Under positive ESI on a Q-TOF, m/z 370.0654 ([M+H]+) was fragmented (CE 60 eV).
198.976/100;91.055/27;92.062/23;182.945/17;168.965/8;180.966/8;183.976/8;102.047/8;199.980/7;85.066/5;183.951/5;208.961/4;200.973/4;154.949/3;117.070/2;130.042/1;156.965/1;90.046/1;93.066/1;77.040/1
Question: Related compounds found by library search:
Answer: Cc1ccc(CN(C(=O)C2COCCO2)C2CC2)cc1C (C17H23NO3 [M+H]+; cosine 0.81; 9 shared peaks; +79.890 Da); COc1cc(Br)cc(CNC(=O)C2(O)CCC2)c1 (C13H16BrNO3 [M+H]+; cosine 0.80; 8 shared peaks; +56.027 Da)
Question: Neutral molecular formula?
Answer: C16H20BrNO4
Question: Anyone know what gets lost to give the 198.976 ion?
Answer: C8H13NO3
Question: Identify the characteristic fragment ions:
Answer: 91.055 = benzyl/tropylium
Question: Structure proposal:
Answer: COC(=O)CC(NC(=O)C1CCOCC1)c1ccc(Br)cc1
